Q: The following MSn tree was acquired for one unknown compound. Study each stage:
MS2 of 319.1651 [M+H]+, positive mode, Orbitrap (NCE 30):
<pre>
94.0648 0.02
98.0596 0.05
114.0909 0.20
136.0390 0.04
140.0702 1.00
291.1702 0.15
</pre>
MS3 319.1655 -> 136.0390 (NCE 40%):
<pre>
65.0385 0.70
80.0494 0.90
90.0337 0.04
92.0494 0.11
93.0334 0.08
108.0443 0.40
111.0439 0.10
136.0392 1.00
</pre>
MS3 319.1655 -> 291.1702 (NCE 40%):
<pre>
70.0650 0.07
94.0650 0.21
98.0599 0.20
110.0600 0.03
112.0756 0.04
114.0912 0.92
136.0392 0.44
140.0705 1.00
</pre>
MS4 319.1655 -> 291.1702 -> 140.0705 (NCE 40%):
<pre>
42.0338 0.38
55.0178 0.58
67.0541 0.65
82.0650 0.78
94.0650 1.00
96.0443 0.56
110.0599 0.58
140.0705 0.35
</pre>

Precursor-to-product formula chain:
C17H23N2O4+ -(C10H17NO2)-> C7H6NO2+
C17H23N2O4+ -(CO)-> C16H23N2O3+ -(C9H13NO)-> C7H10NO2+
Q: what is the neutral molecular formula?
C17H22N2O4
Annotation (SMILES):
CCCOc1ccccc1N1C(=O)CC(N2CCOCC2)C1=O
Chemical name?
3-(4-morpholinyl)-1-(2-propoxyphenyl)-2,5-pyrrolidinedione
